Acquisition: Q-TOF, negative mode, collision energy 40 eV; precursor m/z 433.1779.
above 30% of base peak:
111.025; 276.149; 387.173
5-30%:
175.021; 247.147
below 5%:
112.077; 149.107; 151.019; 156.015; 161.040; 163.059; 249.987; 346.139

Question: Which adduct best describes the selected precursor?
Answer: [M+HCOO]-
Question: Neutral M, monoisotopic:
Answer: 388.1798
Question: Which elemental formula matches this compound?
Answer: C21H25FN2O4
Question: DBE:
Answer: 10
Question: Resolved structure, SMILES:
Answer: CC(C)C(=O)NC1CCN(C(=O)c2ccc(COc3ccc(F)cc3)o2)CC1
Question: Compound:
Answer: N-(1-{5-[(4-fluorophenoxy)methyl]furan-2-carbonyl}piperidin-4-yl)-2-methylpropanamide
